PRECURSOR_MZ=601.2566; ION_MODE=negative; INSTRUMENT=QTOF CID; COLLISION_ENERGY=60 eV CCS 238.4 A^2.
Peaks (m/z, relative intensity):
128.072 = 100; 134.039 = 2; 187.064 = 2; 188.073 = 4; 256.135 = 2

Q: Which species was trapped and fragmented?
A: [2M-H]-
Q: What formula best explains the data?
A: C17H19NO4
Q: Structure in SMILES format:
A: Cc1ccc2c(CC(=O)N3CCC(C)(C(=O)O)C3)coc2c1
Q: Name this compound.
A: 3-methyl-1-[2-(6-methyl-1-benzofuran-3-yl)acetyl]pyrrolidine-3-carboxylic acid
